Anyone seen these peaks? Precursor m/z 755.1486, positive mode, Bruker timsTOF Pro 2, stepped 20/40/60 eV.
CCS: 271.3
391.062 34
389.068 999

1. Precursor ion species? [2M+Na]+
2. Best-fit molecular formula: C18H14N4O3S
3. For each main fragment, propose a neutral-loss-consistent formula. 389.068 C18H14N4NaO3S+
